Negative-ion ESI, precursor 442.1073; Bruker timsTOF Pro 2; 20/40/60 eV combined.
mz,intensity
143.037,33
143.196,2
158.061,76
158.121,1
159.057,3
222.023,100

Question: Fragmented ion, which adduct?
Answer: [M+HCOO]-
Question: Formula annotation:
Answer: C20H19N3O4S
Question: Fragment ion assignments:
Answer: 222.023 C10H8NO3S-; 159.057 C9H7N2O-; 158.061 C10H8NO-
Question: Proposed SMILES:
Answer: COc1ccc(S(=O)(=O)N2CCNC(=O)C2c2ccccc2)c2cccnc12
Question: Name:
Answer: 4-[(8-methoxyquinolin-5-yl)sulfonyl]-3-phenylpiperazin-2-one
